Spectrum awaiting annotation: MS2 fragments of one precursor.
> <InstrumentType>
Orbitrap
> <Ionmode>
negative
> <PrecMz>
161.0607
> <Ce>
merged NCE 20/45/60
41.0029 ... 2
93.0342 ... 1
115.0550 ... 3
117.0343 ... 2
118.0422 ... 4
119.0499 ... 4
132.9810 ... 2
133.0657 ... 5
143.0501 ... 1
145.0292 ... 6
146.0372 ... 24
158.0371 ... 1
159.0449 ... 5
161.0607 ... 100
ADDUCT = [M-H]-
FRAGMENTS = 146.0372 C9H6O2-, 145.0292 C9H5O2-, 133.0657 C9H9O-, 119.0499 C8H7O-, 118.0422 C8H6O-
FORMULA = C10H10O2
RDBE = 6
SMILES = O=C1CCCc2c(O)cccc21
NAME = 5-Hydroxy-1-tetralone
